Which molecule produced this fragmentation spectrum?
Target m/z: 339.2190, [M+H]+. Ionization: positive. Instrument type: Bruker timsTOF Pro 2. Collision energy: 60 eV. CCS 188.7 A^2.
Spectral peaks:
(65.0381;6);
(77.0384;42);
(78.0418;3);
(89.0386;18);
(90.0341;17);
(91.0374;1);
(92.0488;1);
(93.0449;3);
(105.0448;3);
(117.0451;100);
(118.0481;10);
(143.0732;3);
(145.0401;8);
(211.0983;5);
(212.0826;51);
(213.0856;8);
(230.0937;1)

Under [M+H]+, neutral M equals 339.2190 - 1.0073 = 338.2117 Da.
Filtering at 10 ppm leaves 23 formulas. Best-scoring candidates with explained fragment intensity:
C17H27FN4O2 -0.2 ppm, 66%
C18H31N2O2P -1.7 ppm, 51%
C20H26N4O +3.1 ppm, 74%
C17H30N4OS -6.8 ppm, 51%
C13H23FN10 +7.7 ppm, 66%
Formula C20H26N4O matches the most product ion signal (+3.1 ppm, 10 rings plus double bonds).
Fragments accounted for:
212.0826 C12H10N3O+, loss of C8H17N
211.0983 C12H11N4+, loss of C8H16O
90.0341 C6H4N+, loss of C14H23N3O
77.0384 C6H5+, loss of C14H22N4O; phenyl
65.0381 C5H5+, loss of C15H22N4O
Fragment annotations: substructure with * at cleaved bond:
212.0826 *C(=O)c1nc(C2CC2)n(-c2ccccc2)n1
77.0384 *c1ccccc1
Compound: CC1CC1CN(C(=O)c1nc(C2CC2)n(-c2ccccc2)n1)C(C)C; Formula: C20H26N4O
